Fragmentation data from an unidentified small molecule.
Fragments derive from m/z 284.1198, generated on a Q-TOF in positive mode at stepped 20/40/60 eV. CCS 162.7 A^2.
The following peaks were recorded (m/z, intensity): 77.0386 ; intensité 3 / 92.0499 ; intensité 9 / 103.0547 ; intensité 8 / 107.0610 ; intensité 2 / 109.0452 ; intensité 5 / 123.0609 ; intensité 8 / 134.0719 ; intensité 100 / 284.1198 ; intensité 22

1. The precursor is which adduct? [M+H]+
2. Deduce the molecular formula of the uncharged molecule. C16H14FN3O
3. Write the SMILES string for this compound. O=C(CCc1ccccc1F)Nc1nc2ccccc2[nH]1
